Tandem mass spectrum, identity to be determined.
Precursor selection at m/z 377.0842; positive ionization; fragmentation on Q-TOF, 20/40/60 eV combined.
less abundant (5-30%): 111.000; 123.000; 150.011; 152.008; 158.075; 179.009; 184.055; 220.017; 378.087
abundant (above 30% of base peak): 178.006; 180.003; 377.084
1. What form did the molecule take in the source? [M+H]+
2. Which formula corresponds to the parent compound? C17H17ClN4O2S
3. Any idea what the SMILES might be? Cc1onc(-c2ccccc2Cl)c1C(=O)Nc1nnc(CC(C)C)s1
